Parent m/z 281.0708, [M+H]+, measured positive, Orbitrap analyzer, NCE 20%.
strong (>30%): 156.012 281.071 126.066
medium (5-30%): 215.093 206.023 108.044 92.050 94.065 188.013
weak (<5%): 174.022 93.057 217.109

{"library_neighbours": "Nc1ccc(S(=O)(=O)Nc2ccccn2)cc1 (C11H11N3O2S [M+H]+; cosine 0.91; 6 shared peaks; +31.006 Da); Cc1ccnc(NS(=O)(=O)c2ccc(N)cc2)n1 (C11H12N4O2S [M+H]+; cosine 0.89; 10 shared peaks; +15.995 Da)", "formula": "C11H12N4O3S", "fragments": "156.012 C6H6NO2S+, 126.066 C5H8N3O+, 92.050 C6H6N+", "smiles": "COc1cnc(NS(=O)(=O)c2ccc(N)cc2)nc1", "name": "sulfameter"}
